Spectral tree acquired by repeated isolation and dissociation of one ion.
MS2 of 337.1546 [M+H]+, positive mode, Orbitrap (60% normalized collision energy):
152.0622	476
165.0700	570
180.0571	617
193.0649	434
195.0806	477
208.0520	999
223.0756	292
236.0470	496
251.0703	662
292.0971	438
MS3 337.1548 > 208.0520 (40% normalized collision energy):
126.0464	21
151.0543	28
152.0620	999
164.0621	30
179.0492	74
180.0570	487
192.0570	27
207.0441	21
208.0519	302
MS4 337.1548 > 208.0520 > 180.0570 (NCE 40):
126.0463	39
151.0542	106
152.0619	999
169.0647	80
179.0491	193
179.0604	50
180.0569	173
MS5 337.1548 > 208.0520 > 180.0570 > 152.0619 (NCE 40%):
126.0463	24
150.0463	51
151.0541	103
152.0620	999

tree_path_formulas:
C20H21N2O3+ -(C6H13N2O)-> C14H8O2+ -(CO)-> C13H8O+ -(CO)-> C12H8+
1. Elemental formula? C20H20N2O3
2. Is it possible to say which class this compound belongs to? Organooxygen compounds / Carbonyl compounds
3. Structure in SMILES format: COc1ccc2occ(C(=O)c3ccc(N=C(C)N(C)C)cc3)c2c1
